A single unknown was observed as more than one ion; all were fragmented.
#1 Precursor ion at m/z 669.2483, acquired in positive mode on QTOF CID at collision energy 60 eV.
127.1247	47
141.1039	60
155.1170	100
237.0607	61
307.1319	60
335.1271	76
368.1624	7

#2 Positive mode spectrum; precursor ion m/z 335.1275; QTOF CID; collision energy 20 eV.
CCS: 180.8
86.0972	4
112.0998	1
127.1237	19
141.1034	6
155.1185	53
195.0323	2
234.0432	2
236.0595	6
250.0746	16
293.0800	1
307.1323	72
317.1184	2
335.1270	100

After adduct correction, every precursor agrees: 334.1205 from 669.2483 as [2M+H]+, 334.1202 from 335.1275 as [M+H]+.
Formula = C16H19ClN4O2
Fragments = from the [M+H]+ precursor, 307.1323 C15H20ClN4O+, 250.0746 C12H13ClN3O+, 155.1185 C8H15N2O+, 141.1034 C7H13N2O+, 127.1237 C7H15N2+
Smiles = c12ccc(Cl)cc1c(=O)[nH]c(CN1CCN(C(C)C)C(=O)C1)n2
